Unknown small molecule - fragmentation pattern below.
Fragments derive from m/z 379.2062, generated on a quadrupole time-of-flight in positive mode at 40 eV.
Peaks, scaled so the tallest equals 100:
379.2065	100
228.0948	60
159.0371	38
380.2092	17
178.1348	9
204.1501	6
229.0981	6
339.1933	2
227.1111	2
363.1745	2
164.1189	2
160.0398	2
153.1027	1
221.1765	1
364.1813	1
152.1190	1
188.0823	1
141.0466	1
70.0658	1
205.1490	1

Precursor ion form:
[M+H]+
Mass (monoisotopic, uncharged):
378.1980
Precursor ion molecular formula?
C18H25F2N6O+
Can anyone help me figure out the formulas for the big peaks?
228.0948 C10H12F2N3O+; 159.0371 C6H5F2N2O+
Looking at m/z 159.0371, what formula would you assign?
C6H5F2N2O+
Neutral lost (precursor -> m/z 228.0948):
C8H13N3
Q: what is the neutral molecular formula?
C18H24F2N6O
Calculate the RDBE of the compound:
9
Detected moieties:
amide; aniline nitrogen; piperazine; pyrazole; pyrimidine
Canonical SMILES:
C(F)(F)c1c(C(=O)N2CCN(c3cc(C)nc(C(C)C)n3)CC2)cnn1C
